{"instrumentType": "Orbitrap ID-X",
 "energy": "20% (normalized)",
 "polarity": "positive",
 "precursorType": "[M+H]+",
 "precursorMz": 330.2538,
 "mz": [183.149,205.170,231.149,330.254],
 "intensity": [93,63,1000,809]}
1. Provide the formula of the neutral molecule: C20H31N3O
2. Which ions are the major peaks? 231.149 C14H19N2O+, 205.170 C13H21N2+, 183.149 C10H19N2O+
3. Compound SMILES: O=C(NCCCN1CCC(c2ccccc2)C1)NC1CCCCC1
4. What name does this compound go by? 1-cyclohexyl-3-[3-(3-phenylpyrrolidin-1-yl)propyl]urea
